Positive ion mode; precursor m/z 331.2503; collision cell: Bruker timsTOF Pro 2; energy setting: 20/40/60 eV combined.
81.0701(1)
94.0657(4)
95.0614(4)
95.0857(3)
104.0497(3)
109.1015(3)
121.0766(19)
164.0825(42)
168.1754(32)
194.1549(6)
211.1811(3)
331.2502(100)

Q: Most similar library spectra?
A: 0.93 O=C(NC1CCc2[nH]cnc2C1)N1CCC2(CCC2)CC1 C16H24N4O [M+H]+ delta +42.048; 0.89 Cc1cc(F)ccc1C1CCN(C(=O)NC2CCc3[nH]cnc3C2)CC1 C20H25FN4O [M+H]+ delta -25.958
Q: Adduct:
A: [M+H]+
Q: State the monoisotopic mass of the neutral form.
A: 330.2420
Q: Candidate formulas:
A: C18H35ClN2O (-2.3 ppm), C19H30N4O (+3.2 ppm), C14H30F4N4 (+7.2 ppm), C18H34O5 (+7.3 ppm), C12H27FN10 (+7.9 ppm); 10 CHNOPSFCl formulas within 10 ppm
Q: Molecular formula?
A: C19H30N4O
Q: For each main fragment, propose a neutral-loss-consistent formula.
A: 194.1549 C12H20NO+; 168.1754 C11H22N+; 164.0825 C8H10N3O+; 121.0766 C7H9N2+; 94.0657 C6H8N+
Q: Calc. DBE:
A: 7
Q: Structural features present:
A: urea; imidazole
Q: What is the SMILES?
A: O=C(NC1CCc2[nH]cnc2C1)N1CCCC2(CCCCC2)CC1
